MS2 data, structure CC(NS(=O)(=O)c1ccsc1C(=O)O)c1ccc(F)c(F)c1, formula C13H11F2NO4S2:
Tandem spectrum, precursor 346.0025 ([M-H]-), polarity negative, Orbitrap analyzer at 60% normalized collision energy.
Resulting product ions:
over 30%	146.9575 113.0204 82.9956
5 to 30%	154.0468 93.0141 63.9620
up to 5%	161.9684 157.0102 124.0221
